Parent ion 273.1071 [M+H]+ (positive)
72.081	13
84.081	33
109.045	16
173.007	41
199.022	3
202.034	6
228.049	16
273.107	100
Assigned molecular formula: C12H17FN2O2S. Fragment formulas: 228.049 C10H11FNO2S+; 173.007 C7H6FO2S+; 84.081 C5H10N+. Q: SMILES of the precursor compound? Cc1c(F)cccc1S(=O)(=O)N1CC(N(C)C)C1. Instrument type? Bruker timsTOF Pro 2. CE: 20 eV. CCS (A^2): 158.3.
